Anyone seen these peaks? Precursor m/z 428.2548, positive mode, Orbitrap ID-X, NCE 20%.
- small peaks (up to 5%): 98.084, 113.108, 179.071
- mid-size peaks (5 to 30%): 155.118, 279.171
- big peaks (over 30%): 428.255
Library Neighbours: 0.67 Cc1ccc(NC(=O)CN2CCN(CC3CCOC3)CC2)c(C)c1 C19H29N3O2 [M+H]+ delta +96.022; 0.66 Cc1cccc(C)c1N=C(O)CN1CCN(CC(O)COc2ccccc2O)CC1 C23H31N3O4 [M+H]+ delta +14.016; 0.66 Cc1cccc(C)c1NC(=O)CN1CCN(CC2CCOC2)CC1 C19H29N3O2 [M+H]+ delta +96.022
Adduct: [M+H]+
Formula: C24H33N3O4
Smiles: c1ccc(OCC(O)CN2CCN(CC(=O)Nc3c(C)cccc3C)CC2)c(OC)c1
Name: ranolazine
